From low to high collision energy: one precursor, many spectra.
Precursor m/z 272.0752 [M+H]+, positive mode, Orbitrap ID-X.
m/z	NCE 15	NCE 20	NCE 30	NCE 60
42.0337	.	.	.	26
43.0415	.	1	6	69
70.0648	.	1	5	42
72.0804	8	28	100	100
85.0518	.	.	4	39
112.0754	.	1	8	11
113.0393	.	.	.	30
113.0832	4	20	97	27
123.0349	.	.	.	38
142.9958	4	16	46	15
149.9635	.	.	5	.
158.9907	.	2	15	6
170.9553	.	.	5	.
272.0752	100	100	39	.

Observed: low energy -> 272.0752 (C12H15FNO3S+) base peak; high energy -> 72.0804 (C4H10N+) base peak.
{"fragments": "158.9907 C6H4FO2S+, 142.9958 C6H4FOS+, 123.0349 C3H9NO2S+, 113.0832 C6H11NO+, 112.0754 C6H10NO+, 85.0518 C4H7NO+, 72.0804 C4H10N+, 70.0648 C4H8N+", "formula": "C12H14FNO3S", "smiles": "O=C(CS(=O)(=O)c1ccc(F)cc1)N1CCCC1"}
